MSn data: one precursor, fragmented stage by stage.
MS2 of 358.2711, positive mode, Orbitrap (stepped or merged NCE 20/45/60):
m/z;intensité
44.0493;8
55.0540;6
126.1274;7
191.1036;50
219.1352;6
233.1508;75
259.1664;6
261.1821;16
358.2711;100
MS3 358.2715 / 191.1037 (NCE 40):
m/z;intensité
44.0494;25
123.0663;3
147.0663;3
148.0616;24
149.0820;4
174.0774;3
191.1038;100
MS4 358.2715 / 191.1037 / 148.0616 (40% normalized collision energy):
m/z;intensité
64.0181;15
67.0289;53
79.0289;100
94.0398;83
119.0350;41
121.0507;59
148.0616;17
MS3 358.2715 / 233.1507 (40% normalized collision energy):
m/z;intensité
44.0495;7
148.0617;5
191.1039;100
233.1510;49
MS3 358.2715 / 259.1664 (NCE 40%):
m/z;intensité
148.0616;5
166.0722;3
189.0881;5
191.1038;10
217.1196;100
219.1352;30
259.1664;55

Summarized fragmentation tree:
C19H32N7+, minus C11H21N gives C8H11N6+, minus C2H5N gives C6H6N5+
C19H32N7+, minus C8H15N gives C11H17N6+
C19H32N7+, minus C6H13N gives C13H19N6+
adduct: [M+H]+
formula: C19H31N7
smiles: CC(C)Nc1nc(N2CCN(C3CCCCC3)CC2)nc2c1cnn2C
name: 6-(4-CYCLOHEXYLPIPERAZIN-1-YL)-1-METHYL-N-(PROPAN-2-YL)-1H-PYRAZOLO[3,4-D]PYRIMIDIN-4-AMINE
